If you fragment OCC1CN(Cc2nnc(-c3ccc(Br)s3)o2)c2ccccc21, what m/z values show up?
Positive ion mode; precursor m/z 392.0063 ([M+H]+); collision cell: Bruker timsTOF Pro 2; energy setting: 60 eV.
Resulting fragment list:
strong (>30%): 117.058 [C8H7N+] 132.081 [C9H10N+] 144.081 [C10H10N+] 162.092 [C10H12NO+]
medium (5-30%): 91.055 [C7H7+] 130.065 [C9H8N+] 131.073 [C9H9N+]
Collision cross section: 184.5
